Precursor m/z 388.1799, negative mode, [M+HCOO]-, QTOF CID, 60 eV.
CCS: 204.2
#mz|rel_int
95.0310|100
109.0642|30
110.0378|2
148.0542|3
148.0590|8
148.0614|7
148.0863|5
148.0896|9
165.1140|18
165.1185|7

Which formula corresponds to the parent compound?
C18H22FN5O
What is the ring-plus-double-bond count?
10
SMILES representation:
CCc1nc2n(n1)CC(NC(=O)NC1CC1c1cccc(F)c1)CC2
